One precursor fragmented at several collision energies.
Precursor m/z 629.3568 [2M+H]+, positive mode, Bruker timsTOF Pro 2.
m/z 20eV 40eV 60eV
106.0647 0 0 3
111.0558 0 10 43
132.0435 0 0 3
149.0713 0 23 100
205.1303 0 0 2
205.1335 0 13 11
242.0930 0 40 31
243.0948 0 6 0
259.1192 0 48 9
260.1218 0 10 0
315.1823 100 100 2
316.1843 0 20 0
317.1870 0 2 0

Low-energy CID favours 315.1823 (C17H23N4O2+), whereas high-energy CID favours 149.0713 (C8H9N2O+).
Annotated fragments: 315.1823 C17H23N4O2+; 259.1192 C13H15N4O2+; 242.0930 C13H12N3O2+; 205.1335 C12H17N2O+; 149.0713 C8H9N2O+; 111.0558 C5H7N2O+
Deduce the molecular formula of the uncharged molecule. C17H22N4O2
Write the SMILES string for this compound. CC(C)(C)NC(=O)c1ccc(NCc2nnc(C3CC3)o2)cc1
